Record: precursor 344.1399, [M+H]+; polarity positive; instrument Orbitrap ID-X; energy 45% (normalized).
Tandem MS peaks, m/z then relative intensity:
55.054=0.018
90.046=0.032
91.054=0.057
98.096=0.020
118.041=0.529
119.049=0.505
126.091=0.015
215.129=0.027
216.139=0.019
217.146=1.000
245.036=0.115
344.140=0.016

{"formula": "C20H22ClNO2", "groups": "amide, benzene ring, piperidine, aryl chloride", "smiles": "CC1CCCCN1C(=O)c1cccc(COc2ccccc2Cl)c1"}
